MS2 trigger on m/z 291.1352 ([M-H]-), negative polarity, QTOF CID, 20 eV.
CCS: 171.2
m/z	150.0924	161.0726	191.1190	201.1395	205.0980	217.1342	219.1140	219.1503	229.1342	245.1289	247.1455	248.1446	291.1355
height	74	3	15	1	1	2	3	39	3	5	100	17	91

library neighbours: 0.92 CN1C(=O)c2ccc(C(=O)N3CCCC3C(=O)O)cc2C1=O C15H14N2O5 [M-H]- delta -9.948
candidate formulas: C15H20N2O4 (+0.6 ppm), C9H21N6O3P (+4.1 ppm), C10H20F4N2O3 (+5.0 ppm), C6H19F3N8S (+6.6 ppm), C13H17FN6O (-7.9 ppm); 23 CHNOPSFCl formulas within 10 ppm
formula: C15H20N2O4
groups: carboxylic acid, amide, pyridine, pyrrolidine
smiles: CC(C)Cc1cc(C(=O)N2CCCC2C(=O)O)cc(O)n1
